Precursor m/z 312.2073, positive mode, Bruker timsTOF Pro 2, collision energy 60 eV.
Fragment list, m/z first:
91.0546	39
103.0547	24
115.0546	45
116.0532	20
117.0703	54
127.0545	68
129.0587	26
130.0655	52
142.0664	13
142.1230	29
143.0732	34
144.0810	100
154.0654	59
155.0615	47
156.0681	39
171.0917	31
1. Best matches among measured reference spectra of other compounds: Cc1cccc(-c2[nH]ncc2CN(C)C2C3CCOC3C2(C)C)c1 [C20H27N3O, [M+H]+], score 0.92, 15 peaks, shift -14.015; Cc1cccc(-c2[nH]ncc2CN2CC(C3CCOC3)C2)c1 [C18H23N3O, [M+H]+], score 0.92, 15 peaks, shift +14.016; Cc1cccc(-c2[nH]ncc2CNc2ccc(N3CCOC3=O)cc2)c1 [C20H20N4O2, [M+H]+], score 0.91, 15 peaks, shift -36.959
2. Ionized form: [M+H]+
3. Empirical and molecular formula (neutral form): C19H25N3O
4. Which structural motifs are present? tertiary amine; benzene ring; pyrrolidine; pyrazole
5. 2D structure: Cc1cccc(-c2[nH]ncc2CN2CCC3(CCCOC3)C2)c1
6. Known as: 2-{[5-(3-methylphenyl)-1H-pyrazol-4-yl]methyl}-7-oxa-2-azaspiro[4.5]decane
